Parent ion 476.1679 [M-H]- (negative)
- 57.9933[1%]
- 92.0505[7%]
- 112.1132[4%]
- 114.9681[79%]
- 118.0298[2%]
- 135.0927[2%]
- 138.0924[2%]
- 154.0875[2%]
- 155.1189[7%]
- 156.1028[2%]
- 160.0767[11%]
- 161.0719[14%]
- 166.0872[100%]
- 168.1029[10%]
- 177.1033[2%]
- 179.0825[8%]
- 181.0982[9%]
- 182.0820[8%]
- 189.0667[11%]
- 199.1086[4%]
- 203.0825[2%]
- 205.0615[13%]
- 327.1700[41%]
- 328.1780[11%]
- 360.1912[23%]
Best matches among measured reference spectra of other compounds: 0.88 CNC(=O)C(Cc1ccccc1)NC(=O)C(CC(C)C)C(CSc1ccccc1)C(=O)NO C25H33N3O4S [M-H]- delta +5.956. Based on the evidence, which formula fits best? C23H31N3O4S2. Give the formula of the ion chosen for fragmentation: C23H30N3O4S2-. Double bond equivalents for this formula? 10. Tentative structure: CNC(=O)C(Cc1ccccc1)NC(=O)C(CC(C)C)C(CSc1cccs1)C(=O)NO. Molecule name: batimastat. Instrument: Orbitrap ID-X. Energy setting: NCE 30%.
